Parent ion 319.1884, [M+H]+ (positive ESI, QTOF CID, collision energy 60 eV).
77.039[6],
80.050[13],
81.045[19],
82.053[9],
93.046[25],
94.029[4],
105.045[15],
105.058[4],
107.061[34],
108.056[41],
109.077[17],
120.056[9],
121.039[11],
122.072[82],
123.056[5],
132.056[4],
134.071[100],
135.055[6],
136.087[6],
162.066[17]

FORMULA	C15H22N6O2
PRECURSOR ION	C15H23N6O2+
GROUPS	amide, methoxy, pyrazole
SMILES	COCCC1(C)CN(C(=O)c2nnn(-c3ccn(C)n3)c2C)C1
NAME	4-[3-(2-methoxyethyl)-3-methylazetidine-1-carbonyl]-5-methyl-1-(1-methyl-1H-pyrazol-3-yl)-1H-1,2,3-triazole
